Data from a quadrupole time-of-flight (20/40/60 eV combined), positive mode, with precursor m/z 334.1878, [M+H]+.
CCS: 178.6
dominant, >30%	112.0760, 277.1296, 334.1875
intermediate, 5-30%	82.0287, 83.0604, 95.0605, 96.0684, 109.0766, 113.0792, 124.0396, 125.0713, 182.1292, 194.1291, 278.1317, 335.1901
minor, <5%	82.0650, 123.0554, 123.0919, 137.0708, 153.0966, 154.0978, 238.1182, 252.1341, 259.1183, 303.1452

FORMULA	C16H23N5O3
SMILES	Cc1noc(C)c1C(=O)NCC1OCCN(C)C1c1cncn1C
